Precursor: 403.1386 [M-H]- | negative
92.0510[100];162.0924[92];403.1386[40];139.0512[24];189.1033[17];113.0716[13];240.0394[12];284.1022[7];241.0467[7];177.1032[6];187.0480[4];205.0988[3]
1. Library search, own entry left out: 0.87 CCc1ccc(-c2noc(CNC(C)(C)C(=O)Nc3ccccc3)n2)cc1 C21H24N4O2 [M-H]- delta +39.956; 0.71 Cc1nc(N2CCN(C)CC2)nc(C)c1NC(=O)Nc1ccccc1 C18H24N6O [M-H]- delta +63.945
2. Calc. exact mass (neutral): 404.1460
3. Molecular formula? C20H19F3N4O2
4. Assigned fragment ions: 284.1022 C13H13F3N3O-, 240.0394 C10H5F3N3O-, 189.1033 C11H13N2O-, 187.0480 C8H6F3N2-, 177.1032 C10H13N2O-, 162.0924 C10H12NO-, 113.0716 C5H9N2O-, 92.0510 C6H6N-
5. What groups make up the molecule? amide; secondary amine; benzene ring; trifluoromethyl
6. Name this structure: 2-methyl-N-phenyl-2-[({3-[3-(trifluoromethyl)phenyl]-1,2,4-oxadiazol-5-yl}methyl)amino]propanamide
7. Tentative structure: CC(C)(NCc1nc(-c2cccc(C(F)(F)F)c2)no1)C(=O)Nc1ccccc1
8. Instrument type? Bruker timsTOF Pro 2
9. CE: 20 eV
10. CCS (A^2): 199.4
